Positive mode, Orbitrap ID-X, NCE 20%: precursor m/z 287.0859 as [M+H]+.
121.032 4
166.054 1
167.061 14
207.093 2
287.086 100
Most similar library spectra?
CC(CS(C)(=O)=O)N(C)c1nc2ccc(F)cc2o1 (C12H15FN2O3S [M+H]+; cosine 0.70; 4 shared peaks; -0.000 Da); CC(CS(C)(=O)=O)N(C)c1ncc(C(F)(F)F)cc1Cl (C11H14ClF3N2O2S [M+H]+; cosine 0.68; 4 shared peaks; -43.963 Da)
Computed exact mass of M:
286.0787
Which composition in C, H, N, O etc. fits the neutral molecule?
C12H15FN2O3S
Best-matching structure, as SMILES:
c1ccc(F)c2nc(N(C)C(C)CS(C)(=O)=O)oc12
